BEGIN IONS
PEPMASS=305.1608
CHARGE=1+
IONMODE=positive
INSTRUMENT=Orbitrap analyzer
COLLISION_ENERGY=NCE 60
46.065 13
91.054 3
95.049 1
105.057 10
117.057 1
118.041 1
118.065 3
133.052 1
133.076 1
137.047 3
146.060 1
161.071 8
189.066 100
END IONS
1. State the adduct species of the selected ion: [M+H]+
2. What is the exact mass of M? 304.1535
3. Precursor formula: C15H21N4O3+
4. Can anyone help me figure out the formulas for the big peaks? 189.066 C10H9N2O2+; 161.071 C9H9N2O+; 118.065 C8H8N+; 105.057 C7H7N+; 46.065 C2H8N+
5. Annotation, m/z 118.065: C8H8N+
6. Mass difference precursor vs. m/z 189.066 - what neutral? C5H12N2O
7. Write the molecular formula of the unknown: C15H20N4O3
8. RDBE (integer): 8
9. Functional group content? amide; urea; benzene ring
10. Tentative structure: CC(NC(=O)c1ccc(N2CCNC2=O)cc1)C(=O)N(C)C
